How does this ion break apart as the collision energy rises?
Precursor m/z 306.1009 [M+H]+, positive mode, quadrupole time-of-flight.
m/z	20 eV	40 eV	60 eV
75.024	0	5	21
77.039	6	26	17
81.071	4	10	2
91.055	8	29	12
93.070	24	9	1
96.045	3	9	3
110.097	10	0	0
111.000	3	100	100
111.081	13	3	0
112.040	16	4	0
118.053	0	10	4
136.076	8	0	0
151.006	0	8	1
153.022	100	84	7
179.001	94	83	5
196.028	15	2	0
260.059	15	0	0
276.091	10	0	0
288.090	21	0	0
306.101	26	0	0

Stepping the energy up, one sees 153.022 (C7H6ClN2+) lose its lead to 111.000 (C6H4Cl+).
FORMULA	C15H16ClN3O2
SMILES	Clc1cccc(-c2noc(NC3CCOC3C3CC3)n2)c1
NAME	3-(3-chlorophenyl)-N-(2-cyclopropyloxolan-3-yl)-1,2,4-oxadiazol-5-amine
